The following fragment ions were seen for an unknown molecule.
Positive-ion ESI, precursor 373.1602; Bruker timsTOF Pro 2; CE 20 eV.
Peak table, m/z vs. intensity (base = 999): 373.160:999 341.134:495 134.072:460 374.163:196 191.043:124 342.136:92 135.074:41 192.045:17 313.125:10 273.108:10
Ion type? [M+H]+. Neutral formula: C15H19F3N6O2. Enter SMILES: COCc1nc2n(n1)CC(NC(=O)c1cn(CC(F)(F)F)nc1C)CC2.
